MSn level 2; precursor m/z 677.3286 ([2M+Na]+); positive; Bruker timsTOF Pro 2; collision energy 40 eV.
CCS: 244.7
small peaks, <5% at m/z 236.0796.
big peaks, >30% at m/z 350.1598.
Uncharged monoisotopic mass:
327.1695
Suggest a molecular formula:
C17H21N5O2
Give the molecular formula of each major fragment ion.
350.1598 C17H21N5NaO2+
Molecular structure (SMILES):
CCN1CN(C(=O)NC(C)c2ccccc2-n2cccn2)CC1=O
